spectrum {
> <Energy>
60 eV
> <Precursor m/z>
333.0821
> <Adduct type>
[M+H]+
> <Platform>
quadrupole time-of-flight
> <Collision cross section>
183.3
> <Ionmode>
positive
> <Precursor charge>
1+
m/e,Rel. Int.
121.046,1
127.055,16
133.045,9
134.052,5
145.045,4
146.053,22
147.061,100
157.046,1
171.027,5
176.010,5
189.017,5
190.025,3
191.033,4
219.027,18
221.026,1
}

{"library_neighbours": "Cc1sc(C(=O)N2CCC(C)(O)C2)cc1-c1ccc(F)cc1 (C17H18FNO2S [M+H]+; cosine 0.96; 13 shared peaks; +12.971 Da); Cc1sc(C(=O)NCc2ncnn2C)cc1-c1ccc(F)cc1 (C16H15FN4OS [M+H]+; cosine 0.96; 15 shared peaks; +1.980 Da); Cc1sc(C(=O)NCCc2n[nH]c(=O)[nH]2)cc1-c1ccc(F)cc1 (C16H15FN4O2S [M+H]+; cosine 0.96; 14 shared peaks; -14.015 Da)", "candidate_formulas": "C15H13FN4O2S (+1.5 ppm), C13H15F2N2O4P (+3.2 ppm), C12H11F3N4O4 (+4.8 ppm); 88 CHNOPSFCl formulas within 10 ppm", "formula": "C15H13FN4O2S", "smiles": "Cc1sc(C(=O)NCc2n[nH]c(=O)[nH]2)cc1-c1ccc(F)cc1", "name": "4-(4-fluorophenyl)-5-methyl-N-[(5-oxo-4,5-dihydro-1H-1,2,4-triazol-3-yl)methyl]thiophene-2-carboxamide"}
